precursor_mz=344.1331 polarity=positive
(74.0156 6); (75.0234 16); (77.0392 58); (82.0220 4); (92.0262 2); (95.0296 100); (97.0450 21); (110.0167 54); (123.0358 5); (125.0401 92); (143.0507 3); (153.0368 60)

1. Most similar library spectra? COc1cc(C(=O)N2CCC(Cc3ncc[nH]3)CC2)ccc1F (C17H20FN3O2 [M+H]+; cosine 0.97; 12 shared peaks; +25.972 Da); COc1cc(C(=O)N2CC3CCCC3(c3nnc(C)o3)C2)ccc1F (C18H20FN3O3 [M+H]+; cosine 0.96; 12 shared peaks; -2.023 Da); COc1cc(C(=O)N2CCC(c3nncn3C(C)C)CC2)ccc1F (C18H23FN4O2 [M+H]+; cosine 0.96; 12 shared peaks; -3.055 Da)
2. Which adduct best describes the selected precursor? [M+H]+
3. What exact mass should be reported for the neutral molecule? 343.1254
4. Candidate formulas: C16H22FNO4S (+1.4 ppm), C11H26ClN5OS2 (-2.6 ppm), C10H23FN5O3PS (+4.4 ppm), C16H17N5O4 (-6.5 ppm); 59 CHNOPSFCl formulas within 10 ppm
5. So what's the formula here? C16H22FNO4S
6. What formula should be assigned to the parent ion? C16H23FNO4S+
7. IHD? 6
8. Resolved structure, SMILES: COc1cc(C(=O)N(C)C2CCCCC2S(C)(=O)=O)ccc1F
9. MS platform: Bruker timsTOF Pro 2
10. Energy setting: 60 eV
11. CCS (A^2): 175.0
